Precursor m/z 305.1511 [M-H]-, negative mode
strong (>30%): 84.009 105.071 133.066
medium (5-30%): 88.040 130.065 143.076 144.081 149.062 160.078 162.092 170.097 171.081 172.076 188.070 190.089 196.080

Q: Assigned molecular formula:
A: C16H22N2O4
Q: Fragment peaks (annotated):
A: 133.066 C9H9O-, 105.071 C8H9-, 84.009 C3H2NO2-
Q: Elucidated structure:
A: Cc1ccc(C(=O)N2CC(O)C(N(C)CC(=O)O)C2)cc1C
Q: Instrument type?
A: Bruker timsTOF Pro 2
Q: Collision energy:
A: 60 eV
Q: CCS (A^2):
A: 184.2
